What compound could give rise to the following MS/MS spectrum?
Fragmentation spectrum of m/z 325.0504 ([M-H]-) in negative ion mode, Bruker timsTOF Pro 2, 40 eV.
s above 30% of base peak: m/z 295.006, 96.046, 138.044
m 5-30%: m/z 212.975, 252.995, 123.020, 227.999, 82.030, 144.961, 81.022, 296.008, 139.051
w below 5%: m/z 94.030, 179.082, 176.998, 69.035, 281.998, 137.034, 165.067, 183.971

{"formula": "C15H16Cl2N2O2", "smiles": "Cc1noc(C)c1C(=O)NC(C)(C)c1ccc(Cl)c(Cl)c1"}
